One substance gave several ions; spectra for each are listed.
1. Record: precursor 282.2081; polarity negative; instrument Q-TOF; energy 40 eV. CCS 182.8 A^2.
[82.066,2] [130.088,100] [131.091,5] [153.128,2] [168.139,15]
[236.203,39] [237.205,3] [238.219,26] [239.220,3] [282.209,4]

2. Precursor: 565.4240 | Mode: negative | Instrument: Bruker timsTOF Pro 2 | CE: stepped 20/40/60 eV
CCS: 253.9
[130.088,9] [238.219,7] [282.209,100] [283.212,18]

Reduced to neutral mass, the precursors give 283.2154 from 282.2081 as [M-H]-; 283.2156 from 565.4240 as [2M-H]-.
1. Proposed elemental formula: C16H29NO3
2. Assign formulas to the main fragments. from the [M-H]- precursor, 238.219 C15H28NO-; 236.203 C15H26NO-; 168.139 C10H18NO-; 130.088 C6H12NO2-
3. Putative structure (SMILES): C1CC(C(=O)NC(CC(C)C)C(=O)O)CCC1C(C)C
